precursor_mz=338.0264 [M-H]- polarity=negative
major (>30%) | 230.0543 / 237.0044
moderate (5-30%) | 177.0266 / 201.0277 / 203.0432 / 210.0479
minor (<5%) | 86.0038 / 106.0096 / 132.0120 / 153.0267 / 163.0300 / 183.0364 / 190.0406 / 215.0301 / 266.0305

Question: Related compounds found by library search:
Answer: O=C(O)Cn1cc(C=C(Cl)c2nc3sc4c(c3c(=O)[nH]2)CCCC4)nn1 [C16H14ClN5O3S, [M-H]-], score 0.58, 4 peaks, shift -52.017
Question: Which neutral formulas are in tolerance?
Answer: C14H6FN7OS (-0.5 ppm), C13H8ClF2N5O2 (+0.6 ppm), C9H17F3NO3PS2 (-0.8 ppm); 107 CHNOPSFCl formulas within 10 ppm
Question: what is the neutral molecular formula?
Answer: C13H8ClF2N5O2
Question: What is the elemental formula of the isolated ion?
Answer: C13H7ClF2N5O2-
Question: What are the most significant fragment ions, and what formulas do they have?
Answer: 177.0266 C9H3F2N2-
Question: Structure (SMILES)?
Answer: O=C(O)Cn1cc(C=C(Cl)c2nc3cc(F)c(F)cc3[nH]2)nn1
Question: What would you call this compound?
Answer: 2-{4-[2-chloro-2-(5,6-difluoro-1H-1,3-benzodiazol-2-yl)ethenyl]-1H-1,2,3-triazol-1-yl}acetic acid
Question: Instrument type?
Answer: Bruker timsTOF Pro 2
Question: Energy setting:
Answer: stepped 20/40/60 eV
Question: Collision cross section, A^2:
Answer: 180.1
